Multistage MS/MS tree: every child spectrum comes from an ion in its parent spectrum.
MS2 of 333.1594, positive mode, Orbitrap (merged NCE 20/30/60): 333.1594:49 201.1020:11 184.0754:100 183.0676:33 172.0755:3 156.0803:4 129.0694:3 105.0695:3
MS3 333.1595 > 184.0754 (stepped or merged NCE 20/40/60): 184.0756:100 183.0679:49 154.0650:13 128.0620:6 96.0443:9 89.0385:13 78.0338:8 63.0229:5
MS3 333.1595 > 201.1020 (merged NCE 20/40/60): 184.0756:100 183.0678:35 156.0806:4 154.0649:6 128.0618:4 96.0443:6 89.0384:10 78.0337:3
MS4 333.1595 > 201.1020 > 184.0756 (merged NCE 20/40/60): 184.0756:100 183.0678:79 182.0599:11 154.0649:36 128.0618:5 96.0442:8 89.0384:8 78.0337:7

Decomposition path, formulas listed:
C21H21N2O2+ -(C9H11NO)-> C12H10NO+
C21H21N2O2+ -(C9H8O)-> C12H13N2O+ -(H3N)-> C12H10NO+
Question: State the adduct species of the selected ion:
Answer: [M+H]+
Question: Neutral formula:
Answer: C21H20N2O2
Question: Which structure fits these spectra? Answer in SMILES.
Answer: Cc1cccc(CC(=O)NCc2cccc(Oc3ccccn3)c2)c1
